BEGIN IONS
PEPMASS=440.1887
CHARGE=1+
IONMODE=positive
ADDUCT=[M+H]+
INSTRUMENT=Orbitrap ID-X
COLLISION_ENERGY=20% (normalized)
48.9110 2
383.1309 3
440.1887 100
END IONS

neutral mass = 439.1820
formula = C23H23F2N5O2
smiles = CN1CCN(c2ccc(-c3cccc(NC(=O)COc4ccc(F)cc4F)c3)nn2)CC1
